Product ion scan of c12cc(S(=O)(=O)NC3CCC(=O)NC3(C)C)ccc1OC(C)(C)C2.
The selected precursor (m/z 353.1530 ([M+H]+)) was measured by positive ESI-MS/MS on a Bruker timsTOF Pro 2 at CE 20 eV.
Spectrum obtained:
211.043 999
353.153 419
126.092 183
336.128 56
147.081 46
163.076 40
CCS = 188.8
